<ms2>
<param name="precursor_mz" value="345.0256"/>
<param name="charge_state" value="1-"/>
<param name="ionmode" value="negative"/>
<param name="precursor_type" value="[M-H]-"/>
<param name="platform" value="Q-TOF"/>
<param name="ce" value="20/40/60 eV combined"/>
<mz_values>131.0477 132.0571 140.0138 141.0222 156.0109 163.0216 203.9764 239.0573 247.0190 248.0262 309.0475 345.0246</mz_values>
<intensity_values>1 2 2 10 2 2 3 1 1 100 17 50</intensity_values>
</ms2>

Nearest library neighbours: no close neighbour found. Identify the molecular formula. C12H15ClN4O2S2. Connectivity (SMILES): CCNc1ncc(S(=O)(=O)N(C)Cc2cscn2)cc1Cl.
